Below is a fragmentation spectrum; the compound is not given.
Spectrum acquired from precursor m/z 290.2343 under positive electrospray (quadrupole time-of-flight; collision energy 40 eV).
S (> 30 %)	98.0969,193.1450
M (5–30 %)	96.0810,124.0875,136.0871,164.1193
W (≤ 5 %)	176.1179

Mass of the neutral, [M+H]+ basis: 290.2343 - 1.0073 = 289.2270 Da
4 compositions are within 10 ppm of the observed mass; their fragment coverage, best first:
C16H27N5 +1.3 ppm, 100%
C15H31NO4 +5.9 ppm, 75%
C13H28FN5O -2.6 ppm, 59%
Formula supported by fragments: C16H27N5, +1.3 ppm, RDBE 6.
My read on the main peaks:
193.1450 C10H17N4+, loss of C6H11N
164.1193 C9H14N3+, loss of C7H14N2
136.0871 C7H10N3+, loss of C9H18N2
124.0875 C6H10N3+, loss of C10H18N2
98.0969 C6H12N+, loss of C10H16N4
Substructures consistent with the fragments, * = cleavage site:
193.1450 *N1CCCC(c2nnc3n2CCC3)C1
124.0875 *C(*)c1nnc2n1CCC2
98.0969 *CC1CCNCC1
Match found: C16H27N5 / C1CC(c2nnc3n2CCC3)CN(CC2CCNCC2)C1
